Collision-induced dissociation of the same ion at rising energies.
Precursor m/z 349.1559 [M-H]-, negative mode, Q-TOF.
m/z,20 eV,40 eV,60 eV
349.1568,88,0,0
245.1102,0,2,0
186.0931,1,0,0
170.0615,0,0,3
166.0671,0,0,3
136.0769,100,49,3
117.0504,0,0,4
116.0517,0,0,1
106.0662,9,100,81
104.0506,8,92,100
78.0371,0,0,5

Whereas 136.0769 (C8H10NO-) is the most intense fragment under gentle conditions, 104.0506 (C7H6N-) prevails under harsh ones.
Determine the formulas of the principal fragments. 136.0769 C8H10NO-; 106.0662 C7H8N-; 104.0506 C7H6N-
Neutral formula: C21H22N2O3
Enter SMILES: COCc1ccc(NC(=O)CCCc2ncc(-c3ccccc3)o2)cc1
